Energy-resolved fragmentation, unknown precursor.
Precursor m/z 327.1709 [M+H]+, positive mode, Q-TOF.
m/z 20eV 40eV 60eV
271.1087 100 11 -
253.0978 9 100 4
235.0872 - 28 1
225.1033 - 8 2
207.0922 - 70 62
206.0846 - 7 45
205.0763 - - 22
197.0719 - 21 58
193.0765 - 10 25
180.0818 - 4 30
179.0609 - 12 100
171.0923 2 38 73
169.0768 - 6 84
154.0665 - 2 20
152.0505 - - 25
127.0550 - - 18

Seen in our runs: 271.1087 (C15H15N2O3+) tops the low-energy scan, 179.0609 (C12H7N2+) tops the high-energy scan.
fragments: 271.1087 C15H15N2O3+; 253.0978 C15H13N2O2+; 235.0872 C15H11N2O+; 207.0922 C14H11N2+; 206.0846 C14H10N2+; 205.0763 C14H9N2+; 197.0719 C12H9N2O+; 193.0765 C13H9N2+
formula: C19H22N2O3
smiles: CC(C)(C)OC(=O)CCC(=O)Nc1ccccc1-c1ccncc1
